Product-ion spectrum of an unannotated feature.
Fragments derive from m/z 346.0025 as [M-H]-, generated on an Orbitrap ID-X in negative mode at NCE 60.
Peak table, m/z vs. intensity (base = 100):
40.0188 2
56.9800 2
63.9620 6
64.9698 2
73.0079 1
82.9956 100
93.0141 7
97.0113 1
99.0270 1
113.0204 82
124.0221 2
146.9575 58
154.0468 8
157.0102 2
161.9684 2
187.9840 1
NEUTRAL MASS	347.0098
PRECURSOR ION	C13H10F2NO4S2-
FRAGMENTS	154.0468 C8H6F2N-; 146.9575 C4H3O2S2-; 113.0204 C6H3F2-; 93.0141 C6H2F-; 82.9956 C4H3S-
FORMULA	C13H11F2NO4S2
RDBE	8
GROUPS	carboxylic acid, sulfonamide, benzene ring, thiophene, aryl fluoride
SMILES	c1c(C(C)NS(=O)(=O)c2ccsc2C(=O)O)ccc(F)c1F
